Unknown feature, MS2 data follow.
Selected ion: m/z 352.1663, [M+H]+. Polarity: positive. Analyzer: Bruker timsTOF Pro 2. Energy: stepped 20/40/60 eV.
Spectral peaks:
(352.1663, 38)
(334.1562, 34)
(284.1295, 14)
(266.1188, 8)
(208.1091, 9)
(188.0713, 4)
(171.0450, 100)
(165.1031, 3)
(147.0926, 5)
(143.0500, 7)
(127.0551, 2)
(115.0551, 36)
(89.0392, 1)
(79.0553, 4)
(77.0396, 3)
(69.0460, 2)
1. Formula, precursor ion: C20H22N3O3+
2. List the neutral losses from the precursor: H2O (water) to 334.1562
3. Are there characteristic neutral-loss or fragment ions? 77.0396 = phenyl
4. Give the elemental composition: C20H21N3O3
5. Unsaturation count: 12
6. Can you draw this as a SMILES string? O=C(NC1CC(Cn2cccn2)CC1O)c1occc1-c1ccccc1
